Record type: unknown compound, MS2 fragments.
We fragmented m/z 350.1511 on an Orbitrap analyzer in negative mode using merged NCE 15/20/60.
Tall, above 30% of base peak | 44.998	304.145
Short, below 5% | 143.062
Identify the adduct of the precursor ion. [M+HCOO]-. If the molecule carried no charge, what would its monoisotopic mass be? 305.1528. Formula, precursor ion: C20H20N3O3-. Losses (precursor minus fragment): CH2O2 (formic acid from the adduct) to 304.145. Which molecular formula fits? C19H19N3O. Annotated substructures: amide; benzene ring; imidazole. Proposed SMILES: N(Cc1ccc(-n2ccnc2)cc1)C(=O)c1cc(C)ccc1C. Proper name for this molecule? N-{[4-(1H-IMIDAZOL-1-YL)PHENYL]METHYL}-2,5-DIMETHYLBENZAMIDE.
